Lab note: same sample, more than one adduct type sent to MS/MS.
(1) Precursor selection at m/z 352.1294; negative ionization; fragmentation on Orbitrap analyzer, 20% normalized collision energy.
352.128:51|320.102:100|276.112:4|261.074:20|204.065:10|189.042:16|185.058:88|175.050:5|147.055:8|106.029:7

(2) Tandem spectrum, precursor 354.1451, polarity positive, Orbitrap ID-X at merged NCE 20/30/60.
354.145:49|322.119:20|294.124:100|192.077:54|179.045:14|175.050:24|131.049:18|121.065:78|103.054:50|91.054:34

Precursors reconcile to 353.1367 from 352.1294 as [M-H]-; 353.1378 from 354.1451 as [M+H]+.
{"formula": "C19H19N3O4", "fragments": "from the [M-H]- precursor, 320.102 C18H14N3O3-, 261.074 C12H11N3O4-, 204.065 C11H10NO3-, 189.042 C10H7NO3-, 147.055 C8H7N2O-", "smiles": "COC(=O)C(Cc1ccccc1)NC(=O)c1cc(C)nc2onc(C)c12"}
